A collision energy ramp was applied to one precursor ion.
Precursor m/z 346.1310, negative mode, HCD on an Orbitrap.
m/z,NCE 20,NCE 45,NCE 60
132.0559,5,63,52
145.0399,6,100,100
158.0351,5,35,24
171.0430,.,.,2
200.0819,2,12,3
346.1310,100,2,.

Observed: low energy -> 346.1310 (C19H16N5O2-) base peak; high energy -> 145.0399 (C8H5N2O-) base peak.
ADDUCT	[M-H]-
FRAGMENTS	200.0819 C11H10N3O-, 158.0351 C8H4N3O-, 145.0399 C8H5N2O-, 132.0559 C7H6N3-
FORMULA	C19H17N5O2
SMILES	C(=O)(Nc1nc2ccccc2[nH]1)C(CC)n1cnc2ccccc2c1=O
NAME	N-(1H-benzimidazol-2-yl)-2-(4-oxoquinazolin-3(4H)-yl)butanamide
